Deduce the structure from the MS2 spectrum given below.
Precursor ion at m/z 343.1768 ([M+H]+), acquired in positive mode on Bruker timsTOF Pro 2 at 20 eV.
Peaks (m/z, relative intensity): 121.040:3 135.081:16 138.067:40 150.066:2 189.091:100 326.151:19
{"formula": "C18H22N4O3", "smiles": "c1cc(OCC)ccc1CC(CNC(=O)c1cnc(C)cn1)C(N)=O"}
